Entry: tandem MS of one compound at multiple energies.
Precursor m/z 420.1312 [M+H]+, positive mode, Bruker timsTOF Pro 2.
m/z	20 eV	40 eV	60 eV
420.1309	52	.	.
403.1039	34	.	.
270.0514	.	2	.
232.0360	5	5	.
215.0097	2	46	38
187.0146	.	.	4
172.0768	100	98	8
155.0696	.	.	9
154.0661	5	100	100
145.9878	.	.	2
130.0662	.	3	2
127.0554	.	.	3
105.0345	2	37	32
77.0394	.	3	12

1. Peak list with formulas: 403.1039 C19H17F2N4O2S+; 215.0097 C8H5F2N2OS+
2. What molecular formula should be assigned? C19H19F2N5O2S
3. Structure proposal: Cn1nc(C(F)F)c2cc(C(=O)NC3CCN(c4ccccc4C(N)=O)C3)sc21
4. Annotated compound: N-[1-(2-carbamoylphenyl)pyrrolidin-3-yl]-3-(difluoromethyl)-1-methyl-1H-thieno[2,3-c]pyrazole-5-carboxamide
